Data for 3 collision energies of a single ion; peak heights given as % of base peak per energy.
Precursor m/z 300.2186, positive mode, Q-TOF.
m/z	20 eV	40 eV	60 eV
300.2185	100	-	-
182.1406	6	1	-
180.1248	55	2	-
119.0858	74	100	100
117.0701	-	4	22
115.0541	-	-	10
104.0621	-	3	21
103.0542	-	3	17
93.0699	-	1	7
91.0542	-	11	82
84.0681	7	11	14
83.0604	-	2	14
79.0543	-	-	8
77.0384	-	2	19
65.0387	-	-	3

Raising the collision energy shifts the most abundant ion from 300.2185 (C17H26N5+) to 119.0858 (C9H11+).
- Which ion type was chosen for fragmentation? [M+H]+
- Label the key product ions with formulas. 180.1248 C8H14N5+; 119.0858 C9H11+; 117.0701 C9H9+; 115.0541 C9H7+; 104.0621 C8H8+; 103.0542 C8H7+; 91.0542 C7H7+; 84.0681 C4H8N2+
- Proposed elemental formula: C17H25N5
- Structure, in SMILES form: Cc1nc(CN2CCN(Cc3c(C)cccc3C)CC2)n[nH]1
- Record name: 1-[(2,6-dimethylphenyl)methyl]-4-[(5-methyl-1H-1,2,4-triazol-3-yl)methyl]piperazine
